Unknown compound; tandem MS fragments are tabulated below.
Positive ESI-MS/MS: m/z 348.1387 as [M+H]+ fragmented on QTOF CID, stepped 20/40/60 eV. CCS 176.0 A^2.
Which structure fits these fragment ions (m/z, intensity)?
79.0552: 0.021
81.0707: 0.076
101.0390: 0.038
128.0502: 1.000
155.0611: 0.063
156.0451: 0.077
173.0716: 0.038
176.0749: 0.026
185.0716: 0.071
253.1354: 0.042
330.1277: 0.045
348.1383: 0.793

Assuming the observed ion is [M+H]+, M is 348.1387 - 1.0073 = 347.1314 Da.
formula_candidates=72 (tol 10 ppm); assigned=C17H21N3O3S; error=+3.1 ppm; rdbe=9
Formulas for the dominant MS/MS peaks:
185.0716 C11H9N2O+, loss of C6H13NO2S
156.0451 C10H6NO+, loss of C7H16N2O2S
155.0611 C10H7N2+, loss of C7H15NO3S
128.0502 C9H6N+, loss of C8H16N2O3S
81.0707 C6H9+, loss of C11H13N3O3S
Structural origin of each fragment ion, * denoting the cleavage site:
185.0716 *CNC(=O)c1nccc2ccccc12
156.0451 *C(=O)c1nccc2ccccc12
128.0502 *c1nccc2ccccc12
81.0707 *CC1CCCC1*
The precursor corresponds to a C17H21N3O3S species with structure c1(C(=O)NCC2CCCC2NS(C)(=O)=O)nccc2ccccc12.
Isomers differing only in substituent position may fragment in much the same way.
